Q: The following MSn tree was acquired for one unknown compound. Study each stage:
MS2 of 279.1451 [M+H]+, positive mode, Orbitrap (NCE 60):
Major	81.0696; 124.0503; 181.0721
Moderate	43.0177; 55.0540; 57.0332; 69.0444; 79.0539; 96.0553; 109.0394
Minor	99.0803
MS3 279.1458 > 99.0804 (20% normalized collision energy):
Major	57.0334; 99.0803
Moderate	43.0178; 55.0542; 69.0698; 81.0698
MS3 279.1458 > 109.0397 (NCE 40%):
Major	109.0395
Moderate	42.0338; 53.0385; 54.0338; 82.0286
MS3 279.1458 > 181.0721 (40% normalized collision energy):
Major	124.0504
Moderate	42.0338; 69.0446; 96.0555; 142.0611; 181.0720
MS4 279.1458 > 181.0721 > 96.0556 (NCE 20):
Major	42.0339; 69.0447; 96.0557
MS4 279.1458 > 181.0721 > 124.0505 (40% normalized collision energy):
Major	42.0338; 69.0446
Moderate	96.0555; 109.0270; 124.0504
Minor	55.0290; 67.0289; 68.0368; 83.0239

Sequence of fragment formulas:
C13H19N4O3+ -(C7H8N4O2)-> C6H11O+
C13H19N4O3+ -(C6H10O)-> C7H9N4O2+ -(C2H3NO)-> C5H6N3O+
1. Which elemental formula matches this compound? C13H18N4O3
2. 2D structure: C(C1CCCOC1)n1cnc2c1c(=O)n(C)c(=O)n2C
